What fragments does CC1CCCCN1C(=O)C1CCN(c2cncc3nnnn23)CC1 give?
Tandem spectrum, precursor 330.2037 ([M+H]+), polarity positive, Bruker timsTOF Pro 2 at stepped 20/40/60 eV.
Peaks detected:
Mz=100.113 I=31 assignment=C6H14N+
Mz=112.077 I=10 assignment=C6H10NO+
Mz=121.052 I=11
Mz=133.075 I=20 assignment=C8H9N2+
Mz=148.088 I=50
Mz=194.155 I=41 assignment=C12H20NO+
Mz=203.093 I=84
Mz=260.178 I=12
Mz=275.187 I=10
Mz=302.198 I=100
Mz=330.205 I=29 assignment=C16H24N7O+
CCS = 180.5
